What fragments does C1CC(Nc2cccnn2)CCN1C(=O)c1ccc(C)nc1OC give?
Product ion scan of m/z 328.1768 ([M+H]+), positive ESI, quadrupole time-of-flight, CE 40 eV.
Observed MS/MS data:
82.0656 21 C5H8N+
92.0499 100 C6H6N+
94.0657 36 C6H8N+
110.0719 35 C5H8N3+
120.0447 84 C7H6NO+
136.0395 66 C7H6NO2+
150.0554 999 C8H8NO2+
193.1451 30
CCS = 174.0
